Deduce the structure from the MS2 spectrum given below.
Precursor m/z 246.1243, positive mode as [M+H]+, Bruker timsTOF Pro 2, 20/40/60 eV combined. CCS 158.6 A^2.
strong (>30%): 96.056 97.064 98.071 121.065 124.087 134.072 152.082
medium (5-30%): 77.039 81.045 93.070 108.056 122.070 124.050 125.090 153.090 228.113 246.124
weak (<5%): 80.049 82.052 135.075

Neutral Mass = 245.1164
Precursor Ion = C13H16N3O2+
Fragments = 124.087 C6H10N3+, 98.071 C4H8N3+, 96.056 C4H6N3+
Diagnostic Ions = 77.039 = phenyl
Formula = C13H15N3O2
Rdbe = 8
Groups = amide; benzene ring; pyrazole
Smiles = CC(Oc1ccccc1)C(=O)Nc1ccn(C)n1
